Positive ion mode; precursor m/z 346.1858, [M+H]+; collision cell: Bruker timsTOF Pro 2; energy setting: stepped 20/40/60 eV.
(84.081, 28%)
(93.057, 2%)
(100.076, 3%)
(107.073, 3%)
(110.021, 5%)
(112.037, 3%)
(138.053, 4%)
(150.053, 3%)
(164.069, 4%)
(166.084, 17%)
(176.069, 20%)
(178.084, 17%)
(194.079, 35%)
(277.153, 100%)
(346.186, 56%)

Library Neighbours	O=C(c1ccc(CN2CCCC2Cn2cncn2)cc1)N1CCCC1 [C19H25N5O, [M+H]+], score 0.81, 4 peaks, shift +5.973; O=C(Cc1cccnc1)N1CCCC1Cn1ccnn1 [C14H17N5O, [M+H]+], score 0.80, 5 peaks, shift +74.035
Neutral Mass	345.1776
Formula	C15H22F3N5O
Fragments	277.153 C13H20F3N2O+, 194.079 C8H11F3NO+, 178.084 C8H11F3N+, 176.069 C8H9F3N+, 166.084 C7H11F3N+, 138.053 C5H7F3N+, 110.021 C3H3F3N+, 84.081 C5H10N+
Diagnostic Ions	84.081 = tetrahydropyridinium (piperidine type)
Smiles	O=C(C1CCN(CC(F)(F)F)CC1)N1CCCC1Cn1ccnn1
Name	4-[(2S)-2-[(1H-1,2,3-triazol-1-yl)methyl]pyrrolidine-1-carbonyl]-1-(2,2,2-trifluoroethyl)piperidine
